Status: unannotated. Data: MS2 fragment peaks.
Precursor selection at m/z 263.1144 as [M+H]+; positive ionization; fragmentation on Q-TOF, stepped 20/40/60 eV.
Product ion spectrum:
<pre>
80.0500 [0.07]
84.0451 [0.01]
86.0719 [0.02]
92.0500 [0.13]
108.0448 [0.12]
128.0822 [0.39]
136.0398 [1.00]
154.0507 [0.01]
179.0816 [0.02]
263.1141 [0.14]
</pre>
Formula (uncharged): C12H14N4O3
Which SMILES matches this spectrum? Cc1nc(CN(C)C(=O)c2cncc(C)c2O)no1
